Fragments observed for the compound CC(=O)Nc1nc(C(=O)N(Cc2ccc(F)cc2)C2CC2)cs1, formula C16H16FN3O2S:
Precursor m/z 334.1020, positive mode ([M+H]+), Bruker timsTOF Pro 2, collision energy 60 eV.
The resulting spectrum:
83.029 188
109.045 1000 = C7H6F+
126.996 41 = C4H3N2OS+
Ion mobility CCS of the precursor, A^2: 175.3
